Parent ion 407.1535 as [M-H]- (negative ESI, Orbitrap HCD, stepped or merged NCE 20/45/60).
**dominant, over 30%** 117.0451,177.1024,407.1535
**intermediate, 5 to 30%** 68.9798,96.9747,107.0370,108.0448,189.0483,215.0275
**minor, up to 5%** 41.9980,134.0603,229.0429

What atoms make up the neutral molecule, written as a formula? C22H24N4O2S. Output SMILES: COc1ccccc1N1CCN(C(=O)Cc2csc(Nc3ccccc3)n2)CC1.
